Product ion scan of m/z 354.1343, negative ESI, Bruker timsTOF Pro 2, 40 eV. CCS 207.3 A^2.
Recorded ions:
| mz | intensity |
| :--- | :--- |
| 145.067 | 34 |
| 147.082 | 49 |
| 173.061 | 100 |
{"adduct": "[M-H]-", "precursor_ion": "C20H20NO5-", "fragments": "173.061 C11H9O2-, 147.082 C10H11O-, 145.067 C10H9O-", "formula": "C20H21NO5", "smiles": "COc1cc(CNC(=O)CC2CCOc3ccccc32)ccc1C(=O)O"}
